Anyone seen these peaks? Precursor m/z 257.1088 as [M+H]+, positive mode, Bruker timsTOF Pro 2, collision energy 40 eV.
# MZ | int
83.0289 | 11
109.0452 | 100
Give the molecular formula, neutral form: C15H13FN2O. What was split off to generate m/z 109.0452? C8H8N2O. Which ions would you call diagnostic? 109.0452 = fluorobenzyl. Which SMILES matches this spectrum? Cc1cc(C)n(Cc2cccc(F)c2)c(=O)c1C#N. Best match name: 1-[(3-fluorophenyl)methyl]-4,6-dimethyl-2-oxo-1,2-dihydropyridine-3-carbonitrile.
